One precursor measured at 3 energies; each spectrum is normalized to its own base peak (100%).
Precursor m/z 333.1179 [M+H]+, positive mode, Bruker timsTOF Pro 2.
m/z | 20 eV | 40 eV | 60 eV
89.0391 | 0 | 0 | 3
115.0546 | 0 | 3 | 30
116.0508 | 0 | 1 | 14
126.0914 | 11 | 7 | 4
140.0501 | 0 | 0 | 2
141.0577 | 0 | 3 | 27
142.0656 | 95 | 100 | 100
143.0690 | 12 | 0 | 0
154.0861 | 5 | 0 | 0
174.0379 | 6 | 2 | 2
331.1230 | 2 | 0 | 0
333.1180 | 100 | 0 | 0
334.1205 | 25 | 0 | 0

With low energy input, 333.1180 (C19H17N4S+) is the prominent product ion; with high energy input, 142.0656 (C10H8N+) is.
formula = C19H16N4S
smiles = Cc1ccc(-c2nnc(SCc3cccc4cccnc34)[nH]2)cc1
